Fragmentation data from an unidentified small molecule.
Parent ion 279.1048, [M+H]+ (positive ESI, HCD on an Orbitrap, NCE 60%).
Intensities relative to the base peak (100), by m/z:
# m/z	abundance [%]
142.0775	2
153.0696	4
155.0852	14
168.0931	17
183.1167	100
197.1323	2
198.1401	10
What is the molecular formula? C15H18O3S. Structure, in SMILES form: Cc1cc(S(=O)(=O)O)c2c(C)ccc(C(C)C)cc1-2. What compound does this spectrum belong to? Gualenic acid.
